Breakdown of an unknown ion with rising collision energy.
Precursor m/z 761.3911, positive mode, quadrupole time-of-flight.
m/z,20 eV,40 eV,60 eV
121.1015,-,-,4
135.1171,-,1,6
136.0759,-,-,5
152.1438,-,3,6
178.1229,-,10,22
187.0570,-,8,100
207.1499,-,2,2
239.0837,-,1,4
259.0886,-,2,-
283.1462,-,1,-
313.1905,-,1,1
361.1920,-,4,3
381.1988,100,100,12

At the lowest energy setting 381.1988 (C20H27F2N2O3+) is the base peak; at the highest, 187.0570 (C9H9F2O2+) is.
ADDUCT	[2M+H]+
FORMULA	C20H26F2N2O3
SMILES	COc1ccc(CNC(=O)N2CC3(CC=CC3)C2C(C)C)cc1OC(F)F
